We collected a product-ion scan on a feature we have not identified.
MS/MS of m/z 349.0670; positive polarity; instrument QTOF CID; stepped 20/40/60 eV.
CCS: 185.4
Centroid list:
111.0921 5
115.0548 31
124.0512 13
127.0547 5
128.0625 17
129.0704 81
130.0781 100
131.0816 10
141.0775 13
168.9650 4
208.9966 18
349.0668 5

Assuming [M+H]+, subtracting the adduct gives 349.0670 - 1.0073 = 348.0597 Da for the neutral.
Elemental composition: C15H17BrN4O, +3.3 ppm, RDBE 9.
Fragment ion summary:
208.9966 C10H10Br+, loss of C5H8N4O
168.9650 C7H6Br+, loss of C8H12N4O
141.0775 C5H9N4O+, loss of C10H9Br
130.0781 C10H10+, loss of C5H8BrN4O
129.0704 C10H9+, loss of C5H9BrN4O
128.0625 C10H8+, loss of C5H10BrN4O
127.0547 C10H7+, loss of C5H11BrN4O
124.0512 C5H6N3O+, loss of C10H12BrN
115.0548 C9H7+, loss of C6H11BrN4O
Bond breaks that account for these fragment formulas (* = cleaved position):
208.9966 *C1CC(c2ccc(Br)cc2)C1
168.9650 *C(*)c1ccc(Br)cc1
141.0775 *NC(=O)c1nnn(C)c1C
130.0781 *c1ccc(C2CC(*)C2)cc1
The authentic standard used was 1,5-dimethyl-N-[(1r,3r)-3-(4-bromophenyl)cyclobutyl]-1H-1,2,3-triazole-4-carboxamide, C15H17BrN4O, SMILES Cc1c(C(=O)NC2CC(c3ccc(Br)cc3)C2)nnn1C.
Stereoisomers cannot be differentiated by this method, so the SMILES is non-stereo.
